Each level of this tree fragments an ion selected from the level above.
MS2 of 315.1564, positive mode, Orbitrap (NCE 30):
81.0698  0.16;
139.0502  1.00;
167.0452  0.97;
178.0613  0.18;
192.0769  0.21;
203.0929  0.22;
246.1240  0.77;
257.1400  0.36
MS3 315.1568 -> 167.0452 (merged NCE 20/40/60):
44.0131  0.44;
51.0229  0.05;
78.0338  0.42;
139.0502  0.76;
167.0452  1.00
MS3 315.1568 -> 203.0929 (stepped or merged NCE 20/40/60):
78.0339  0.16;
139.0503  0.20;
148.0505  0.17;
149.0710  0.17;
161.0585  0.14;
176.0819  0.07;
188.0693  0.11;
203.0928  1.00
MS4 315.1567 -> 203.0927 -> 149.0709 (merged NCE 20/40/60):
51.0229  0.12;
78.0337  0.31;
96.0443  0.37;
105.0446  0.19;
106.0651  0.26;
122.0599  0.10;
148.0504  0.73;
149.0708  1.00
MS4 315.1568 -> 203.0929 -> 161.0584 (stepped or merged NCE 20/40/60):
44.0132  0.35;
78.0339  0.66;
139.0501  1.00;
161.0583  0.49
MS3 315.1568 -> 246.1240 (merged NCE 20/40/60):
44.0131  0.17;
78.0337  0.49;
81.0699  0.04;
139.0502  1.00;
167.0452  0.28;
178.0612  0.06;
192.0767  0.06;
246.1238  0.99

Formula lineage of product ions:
C15H19N6O2+ -(C2H3N3)-> C13H16N3O2+
Adduct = [M+H]+
Formula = C15H18N6O2
Smiles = NC(=O)c1ccc(C(=O)N2CCCC(Cn3ccnn3)C2)nc1
